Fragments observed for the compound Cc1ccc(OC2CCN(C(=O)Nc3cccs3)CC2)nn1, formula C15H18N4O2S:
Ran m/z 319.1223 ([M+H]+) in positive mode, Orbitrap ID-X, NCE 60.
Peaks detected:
Tall [>30%] | 55.0540 [C4H7+], 56.0492 [C3H6N+], 67.0539 [C5H7+], 84.0805 [C5H10N+], 138.0007 [C6H4NOS+]
Medium [5-30%] | 42.0337 [C2H4N+], 110.0598 [C6H8NO+], 111.0551 [C5H7N2O+], 112.0213, 126.0006 [C5H4NOS+], 153.0117 [C6H5N2OS+]
